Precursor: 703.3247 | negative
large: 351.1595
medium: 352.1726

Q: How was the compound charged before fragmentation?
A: [2M-H]-
Q: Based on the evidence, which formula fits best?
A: C18H20N6O2
Q: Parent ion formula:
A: C36H39N12O4-
Q: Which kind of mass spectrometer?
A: Bruker timsTOF Pro 2
Q: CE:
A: 40 eV
Q: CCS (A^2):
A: 256.7
